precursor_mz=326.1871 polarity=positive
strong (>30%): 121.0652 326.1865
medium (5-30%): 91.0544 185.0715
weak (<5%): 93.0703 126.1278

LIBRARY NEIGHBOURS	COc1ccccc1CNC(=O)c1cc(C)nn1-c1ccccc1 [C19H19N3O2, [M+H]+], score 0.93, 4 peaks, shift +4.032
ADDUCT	[M+H]+
FORMULA	C19H23N3O2
DIAGNOSTIC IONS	91.0544 = benzyl/tropylium
RDBE	10
SMILES	N(Cc1ccccc1OC)(C(=O)c1cc(N(C)C)ccn1)C1CC1
INSTRUMENT	Bruker timsTOF Pro 2
COLLISION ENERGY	20 eV
CCS	177.3
